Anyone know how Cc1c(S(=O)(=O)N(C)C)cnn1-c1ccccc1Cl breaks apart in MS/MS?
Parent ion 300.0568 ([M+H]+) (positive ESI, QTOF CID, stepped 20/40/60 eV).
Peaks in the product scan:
>30% | 300.057
5-30% | 111.000; 138.011; 155.061; 191.038; 192.046; 254.999
Collision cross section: 163.5
